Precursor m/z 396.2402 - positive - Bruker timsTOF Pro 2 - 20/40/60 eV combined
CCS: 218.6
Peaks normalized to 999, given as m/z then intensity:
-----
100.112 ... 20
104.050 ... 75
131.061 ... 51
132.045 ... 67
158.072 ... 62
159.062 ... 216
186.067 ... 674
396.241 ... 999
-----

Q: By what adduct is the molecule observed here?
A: [M+H]+
Q: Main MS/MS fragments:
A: 186.067 C10H8N3O+, 158.072 C9H8N3+, 132.045 C8H6NO+, 131.061 C8H7N2+, 104.050 C7H6N+
Q: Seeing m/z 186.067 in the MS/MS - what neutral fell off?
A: C12H22N2O
Q: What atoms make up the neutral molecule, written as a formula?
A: C22H29N5O2
Q: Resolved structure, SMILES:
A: O=C(c1ccc(-n2cncn2)cc1C)N1CCC(C(=O)N2CCCC(C)C2)CC1
